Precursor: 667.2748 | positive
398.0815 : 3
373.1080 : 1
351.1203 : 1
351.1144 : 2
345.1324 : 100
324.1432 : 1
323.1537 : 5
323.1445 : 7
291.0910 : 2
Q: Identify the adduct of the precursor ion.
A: [2M+Na]+
Q: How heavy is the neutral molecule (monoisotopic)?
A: 322.1430
Q: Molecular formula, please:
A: C18H18N4O2
Q: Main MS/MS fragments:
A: 345.1324 C18H18N4NaO2+
Q: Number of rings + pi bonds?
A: 12
Q: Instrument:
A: Bruker timsTOF Pro 2
Q: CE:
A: 20/40/60 eV combined
Q: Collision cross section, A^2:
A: 265.5
